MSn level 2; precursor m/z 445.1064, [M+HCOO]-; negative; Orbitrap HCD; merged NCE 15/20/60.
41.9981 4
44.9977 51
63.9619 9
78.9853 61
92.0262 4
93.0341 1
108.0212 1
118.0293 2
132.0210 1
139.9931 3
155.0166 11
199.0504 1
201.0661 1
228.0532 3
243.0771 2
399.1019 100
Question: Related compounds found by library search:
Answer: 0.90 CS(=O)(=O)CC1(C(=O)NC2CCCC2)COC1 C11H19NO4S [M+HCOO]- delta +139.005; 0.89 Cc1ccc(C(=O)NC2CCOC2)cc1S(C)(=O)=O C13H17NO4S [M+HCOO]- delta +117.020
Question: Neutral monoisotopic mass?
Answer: 400.1093
Question: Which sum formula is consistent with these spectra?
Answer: C20H20N2O5S
Question: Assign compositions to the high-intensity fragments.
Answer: 399.1019 C20H19N2O5S-; 155.0166 C7H7O2S-; 139.9931 C6H4O2S-; 92.0262 C6H4O-; 78.9853 CH3O2S-; 63.9619 O2S-; 41.9981 CNO-
Question: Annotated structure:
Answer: COc1ccc(-c2nc(CCNC(=O)c3cccc(S(C)(=O)=O)c3)co2)cc1
